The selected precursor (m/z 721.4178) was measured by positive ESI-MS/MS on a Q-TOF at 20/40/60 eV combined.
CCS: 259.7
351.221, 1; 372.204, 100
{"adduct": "[2M+Na]+", "formula": "C22H27N3O", "fragments": "372.204 C22H27N3NaO+"}
